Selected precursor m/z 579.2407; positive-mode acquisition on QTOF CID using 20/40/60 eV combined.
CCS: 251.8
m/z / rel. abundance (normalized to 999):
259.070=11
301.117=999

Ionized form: [2M+Na]+. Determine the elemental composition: C14H18N2O4. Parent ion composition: C28H36N4NaO8+. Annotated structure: CC(C)Oc1cccnc1C(=O)NC1CC(C(=O)O)C1.
